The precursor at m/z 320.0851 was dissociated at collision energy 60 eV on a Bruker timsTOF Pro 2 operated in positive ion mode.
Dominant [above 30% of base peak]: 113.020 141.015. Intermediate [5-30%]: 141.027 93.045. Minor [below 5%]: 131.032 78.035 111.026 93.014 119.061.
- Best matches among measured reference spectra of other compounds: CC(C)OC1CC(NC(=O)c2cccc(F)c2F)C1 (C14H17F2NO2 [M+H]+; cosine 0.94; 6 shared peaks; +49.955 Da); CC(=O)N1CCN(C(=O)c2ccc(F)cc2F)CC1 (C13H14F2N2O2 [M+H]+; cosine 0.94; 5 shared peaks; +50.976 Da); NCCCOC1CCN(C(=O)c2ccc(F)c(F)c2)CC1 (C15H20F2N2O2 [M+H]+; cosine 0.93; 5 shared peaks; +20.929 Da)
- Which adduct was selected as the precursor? [M+H]+
- Candidate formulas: C15H11F2N3O3 (+3.1 ppm), C9H13F4N3O5 (-4.1 ppm), C13H19FNO3PS (-9.1 ppm); 67 CHNOPSFCl formulas within 10 ppm
- Based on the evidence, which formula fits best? C15H11F2N3O3
- For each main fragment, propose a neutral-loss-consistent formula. 141.015 C7H3F2O+; 131.032 C6H5F2O+; 113.020 C6H3F2+
- Assigned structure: O=C(OCCn1nc2ccccn2c1=O)c1ccc(F)c(F)c1
